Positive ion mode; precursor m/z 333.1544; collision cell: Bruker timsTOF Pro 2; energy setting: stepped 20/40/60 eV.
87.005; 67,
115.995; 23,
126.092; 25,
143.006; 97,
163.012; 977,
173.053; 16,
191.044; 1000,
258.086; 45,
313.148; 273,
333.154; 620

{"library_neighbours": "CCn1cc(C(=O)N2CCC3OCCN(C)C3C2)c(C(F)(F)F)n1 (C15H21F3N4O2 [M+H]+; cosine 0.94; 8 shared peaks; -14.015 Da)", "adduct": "[M+H]+", "neutral_mass": "332.1460", "candidate_formulas": "C15H23F2N2O2P (+1.8 ppm), C9H25FN6O2S2 (+2.0 ppm), C14H19F3N4O2 (+3.4 ppm), C14H28ClF2O2P (-3.7 ppm); 48 CHNOPSFCl formulas within 10 ppm", "formula": "C14H19F3N4O2", "groups": "amide, tertiary amine, morpholine, pyrrolidine, pyrazole, trifluoromethyl", "smiles": "CCn1cc(C(=O)N2CC3OCCN(C)C3C2)c(C(F)(F)F)n1"}
